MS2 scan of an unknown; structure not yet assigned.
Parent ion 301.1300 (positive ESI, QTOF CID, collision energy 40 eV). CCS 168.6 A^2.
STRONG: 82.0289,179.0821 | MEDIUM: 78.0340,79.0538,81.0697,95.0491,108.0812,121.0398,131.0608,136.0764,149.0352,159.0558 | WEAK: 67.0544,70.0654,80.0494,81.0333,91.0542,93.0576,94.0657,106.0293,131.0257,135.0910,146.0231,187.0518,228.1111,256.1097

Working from [M+H]+: M = 301.1300 - 1.0073 = 300.1227 Da.
Neutral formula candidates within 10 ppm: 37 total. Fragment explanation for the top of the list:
C15H16N4O3 +1.6 ppm, 95%
C12H17FN4O4 -2.2 ppm, 94%
C13H21N2O4P -3.9 ppm, 92%
C9H17N8O2P +5.0 ppm, 95%
Rather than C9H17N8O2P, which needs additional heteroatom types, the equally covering C15H16N4O3 is selected (+1.6 ppm, RDBE 10).
MS2 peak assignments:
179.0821 C9H11N2O2+, loss of C6H6N2O
149.0352 C7H5N2O2+, loss of C8H12N2O
136.0764 C8H10NO+, loss of C7H7N3O2
108.0812 C7H10N+, loss of C8H7N3O3
82.0289 C4H4NO+, loss of C11H13N3O2
Structural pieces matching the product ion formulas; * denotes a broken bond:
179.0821 *C(=O)N1CCCC1c1cc(C)no1
149.0352 *C(=O)c1ccc(C(N)=O)nc1
136.0764 *CCCC(*)c1cc(C)no1
82.0289 *c1cc(C)no1
Answer: C15H16N4O3, Cc1cc(C2CCCN2C(=O)c2ccc(C(N)=O)nc2)on1
